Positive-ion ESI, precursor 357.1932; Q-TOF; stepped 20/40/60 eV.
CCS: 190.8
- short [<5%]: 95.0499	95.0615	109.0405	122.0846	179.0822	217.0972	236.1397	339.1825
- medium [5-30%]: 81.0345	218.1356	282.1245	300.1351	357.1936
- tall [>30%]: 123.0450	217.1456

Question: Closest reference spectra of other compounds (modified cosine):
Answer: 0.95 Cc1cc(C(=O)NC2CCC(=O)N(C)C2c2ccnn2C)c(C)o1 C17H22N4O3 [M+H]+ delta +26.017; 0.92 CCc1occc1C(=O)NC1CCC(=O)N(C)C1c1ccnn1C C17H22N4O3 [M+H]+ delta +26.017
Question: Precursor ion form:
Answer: [M+H]+
Question: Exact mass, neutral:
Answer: 356.1848
Question: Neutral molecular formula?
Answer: C19H24N4O3
Question: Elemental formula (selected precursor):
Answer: C19H25N4O3+
Question: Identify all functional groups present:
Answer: amide; lactam; furan; pyrazole
Question: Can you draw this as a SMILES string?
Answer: Cc1cc(C(=O)NC2CCC(=O)N(C3CC3)C2c2ccnn2C)c(C)o1
